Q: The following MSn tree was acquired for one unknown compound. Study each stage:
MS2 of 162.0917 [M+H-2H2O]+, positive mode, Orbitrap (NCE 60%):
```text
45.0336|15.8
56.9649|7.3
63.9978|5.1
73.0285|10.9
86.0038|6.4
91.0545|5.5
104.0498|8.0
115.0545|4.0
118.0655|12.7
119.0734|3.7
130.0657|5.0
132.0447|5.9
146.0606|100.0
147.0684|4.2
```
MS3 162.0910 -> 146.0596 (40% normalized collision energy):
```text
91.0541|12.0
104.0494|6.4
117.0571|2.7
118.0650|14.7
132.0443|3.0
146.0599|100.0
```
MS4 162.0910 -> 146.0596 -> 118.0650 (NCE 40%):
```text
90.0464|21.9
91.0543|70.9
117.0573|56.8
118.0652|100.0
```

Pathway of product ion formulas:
C10H12NO+ -(CH4)-> C9H8NO+ -(CO)-> C8H8N+
{"formula": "C10H15NO3", "smiles": "C1C(=O)N(C2CCCC2)CC1C(=O)O", "name": "1-cyclopentyl-5-oxopyrrolidine-3-carboxylic acid"}
